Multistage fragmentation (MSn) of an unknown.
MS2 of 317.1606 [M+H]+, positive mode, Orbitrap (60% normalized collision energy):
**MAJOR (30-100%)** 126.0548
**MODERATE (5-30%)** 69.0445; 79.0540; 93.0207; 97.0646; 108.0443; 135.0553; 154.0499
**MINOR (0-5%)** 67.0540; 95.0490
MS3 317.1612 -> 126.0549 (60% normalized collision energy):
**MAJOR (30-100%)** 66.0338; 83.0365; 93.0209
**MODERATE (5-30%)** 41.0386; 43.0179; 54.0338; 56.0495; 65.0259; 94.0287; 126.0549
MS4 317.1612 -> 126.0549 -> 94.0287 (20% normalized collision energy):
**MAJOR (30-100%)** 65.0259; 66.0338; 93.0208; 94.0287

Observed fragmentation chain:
C16H21N4O3+ -(C10H13N3O)-> C6H8NO2+ -(CH4O)-> C5H4NO+
{"formula": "C16H20N4O3", "smiles": "COc1cccc(C(=O)NC2CC(Cn3ccnc3)CC2O)n1"}
